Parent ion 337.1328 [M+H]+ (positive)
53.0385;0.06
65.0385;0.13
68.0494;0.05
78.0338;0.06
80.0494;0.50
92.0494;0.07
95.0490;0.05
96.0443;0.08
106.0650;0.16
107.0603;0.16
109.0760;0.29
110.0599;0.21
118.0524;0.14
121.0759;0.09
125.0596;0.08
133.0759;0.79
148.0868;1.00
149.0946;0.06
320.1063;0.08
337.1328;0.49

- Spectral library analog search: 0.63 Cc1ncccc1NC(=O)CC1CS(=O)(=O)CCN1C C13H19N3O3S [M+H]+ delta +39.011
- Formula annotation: C15H20N4O3S
- Peak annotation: 148.0868 C8H10N3+; 133.0759 C8H9N2+; 80.0494 C5H6N+
- Anyone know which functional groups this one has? methoxy; primary amine; sulfonamide; benzene ring; pyrrolidine; imidazole
- Annotation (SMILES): COc1cccc(S(=O)(=O)N2CC(N)C(c3cn(C)cn3)C2)c1
- Instrument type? Orbitrap ID-X, MSn scans merged into one pseudo-MS2
- CE: merged NCE 20/30/40/45/60
